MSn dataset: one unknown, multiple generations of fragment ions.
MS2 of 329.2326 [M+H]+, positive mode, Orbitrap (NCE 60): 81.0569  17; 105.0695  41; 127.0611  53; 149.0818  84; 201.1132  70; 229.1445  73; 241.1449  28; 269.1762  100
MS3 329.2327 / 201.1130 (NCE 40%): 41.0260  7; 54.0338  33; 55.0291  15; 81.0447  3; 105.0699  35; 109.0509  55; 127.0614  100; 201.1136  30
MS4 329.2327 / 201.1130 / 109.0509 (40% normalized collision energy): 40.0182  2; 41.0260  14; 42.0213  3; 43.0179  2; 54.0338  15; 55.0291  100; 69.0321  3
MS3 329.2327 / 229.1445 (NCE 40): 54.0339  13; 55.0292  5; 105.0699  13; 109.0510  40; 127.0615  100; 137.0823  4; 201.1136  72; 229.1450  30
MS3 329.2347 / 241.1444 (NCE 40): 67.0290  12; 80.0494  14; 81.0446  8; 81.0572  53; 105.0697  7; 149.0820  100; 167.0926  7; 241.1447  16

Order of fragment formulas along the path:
C19H29N4O+, minus C8H16O gives C11H13N4+, minus C7H8 gives C4H5N4+
C19H29N4O+, minus C6H12O gives C13H17N4+
C19H29N4O+, minus C5H12O gives C14H17N4+
1. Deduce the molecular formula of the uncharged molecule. C19H28N4O
2. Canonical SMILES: CCn1c(Cc2ccccc2C)nnc1N1CCCC(C)(OC)C1
